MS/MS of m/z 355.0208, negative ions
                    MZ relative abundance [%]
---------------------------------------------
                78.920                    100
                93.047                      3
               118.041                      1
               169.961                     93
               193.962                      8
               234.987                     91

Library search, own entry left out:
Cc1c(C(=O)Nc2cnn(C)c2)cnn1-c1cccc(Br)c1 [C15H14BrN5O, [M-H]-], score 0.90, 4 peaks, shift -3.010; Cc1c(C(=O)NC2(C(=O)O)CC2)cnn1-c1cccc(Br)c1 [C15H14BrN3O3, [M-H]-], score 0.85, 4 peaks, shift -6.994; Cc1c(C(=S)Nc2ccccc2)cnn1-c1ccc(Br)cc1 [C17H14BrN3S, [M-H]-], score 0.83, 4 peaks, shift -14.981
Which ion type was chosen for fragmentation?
[M-H]-
Molecular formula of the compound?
C16H13BrN4O
Ion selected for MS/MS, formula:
C16H12BrN4O-
Write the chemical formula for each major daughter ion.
234.987 C10H8BrN2-, 78.920 Br-
Substructures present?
amide; benzene ring; pyridine; pyrazole; aryl bromide
Structural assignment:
Cc1c(C(=O)Nc2cccnc2)cnn1-c1ccc(Br)cc1
Compound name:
1-(4-bromophenyl)-5-methyl-N-(pyridin-3-yl)-1H-pyrazole-4-carboxamide
Instrument:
Bruker timsTOF Pro 2
CE:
40 eV
CCS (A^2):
179.7
